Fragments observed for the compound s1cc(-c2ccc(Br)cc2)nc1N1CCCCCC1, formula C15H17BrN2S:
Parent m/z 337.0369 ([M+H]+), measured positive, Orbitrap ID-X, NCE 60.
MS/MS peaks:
266.9585/999 C10H8BrN2S+, 176.0401/768 C9H8N2S+, 55.0540/751 C4H7+, 337.0367/678 C15H18BrN2S+, 188.0400/533 C10H8N2S+, 254.9583/333 C9H8BrN2S+, 215.0637/230 C12H11N2S+, 134.0182/208, 102.0461/97, 253.9506/83 C9H7BrN2S+, 225.1386/72, 189.0477/69 C10H9N2S+
